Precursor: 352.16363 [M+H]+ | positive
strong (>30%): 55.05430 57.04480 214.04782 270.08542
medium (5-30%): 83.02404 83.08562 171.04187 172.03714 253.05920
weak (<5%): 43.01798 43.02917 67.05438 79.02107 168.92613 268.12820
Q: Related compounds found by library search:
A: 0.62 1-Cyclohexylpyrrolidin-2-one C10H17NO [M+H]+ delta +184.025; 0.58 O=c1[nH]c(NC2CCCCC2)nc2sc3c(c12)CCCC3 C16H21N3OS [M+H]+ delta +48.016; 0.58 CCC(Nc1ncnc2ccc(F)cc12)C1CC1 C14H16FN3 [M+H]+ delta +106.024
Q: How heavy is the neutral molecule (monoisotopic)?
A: 351.1558
Q: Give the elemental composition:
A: C18H20F3N3O
Q: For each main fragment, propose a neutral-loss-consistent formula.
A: 270.08542 C12H11F3N3O+; 253.05920 C12H8F3N2O+; 83.08562 C6H11+; 67.05438 C5H7+; 55.05430 C4H7+
Q: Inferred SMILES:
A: FC(F)(F)c1ccc(-c2cc(OC)nc(NC3CCCCC3)n2)cc1
Q: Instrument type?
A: Orbitrap ID-X
Q: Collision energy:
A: NCE 60
